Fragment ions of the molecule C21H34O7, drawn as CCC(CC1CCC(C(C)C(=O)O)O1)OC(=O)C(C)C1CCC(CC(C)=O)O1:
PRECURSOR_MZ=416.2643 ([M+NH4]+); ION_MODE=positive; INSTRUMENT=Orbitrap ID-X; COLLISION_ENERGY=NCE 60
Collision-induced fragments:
strong (>30%): 43.0178 55.0541 67.0540 81.0696 95.0853 123.0802 127.0751
medium (5-30%): 69.0696 79.0539 83.0488 85.0645 97.0646 97.1009 107.0853 125.0595 125.0958
